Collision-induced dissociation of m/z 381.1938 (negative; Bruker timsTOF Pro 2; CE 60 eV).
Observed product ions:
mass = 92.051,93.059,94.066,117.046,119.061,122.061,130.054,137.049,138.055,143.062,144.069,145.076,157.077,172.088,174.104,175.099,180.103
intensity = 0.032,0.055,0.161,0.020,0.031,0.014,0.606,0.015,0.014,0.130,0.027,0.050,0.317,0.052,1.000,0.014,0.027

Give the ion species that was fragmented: [M-H]-. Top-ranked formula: C21H26N4O3. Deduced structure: Cc1[nH]c(C(=O)NCCCc2nc3ccccc3[nH]2)c(C)c1C(=O)OC(C)C.
